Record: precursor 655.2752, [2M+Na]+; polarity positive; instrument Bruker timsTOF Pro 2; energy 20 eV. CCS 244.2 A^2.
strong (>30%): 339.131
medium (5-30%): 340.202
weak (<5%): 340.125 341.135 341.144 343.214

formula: C17H20N2O4
precursor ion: C34H40N4NaO8+
fragments: 339.131 C17H20N2NaO4+
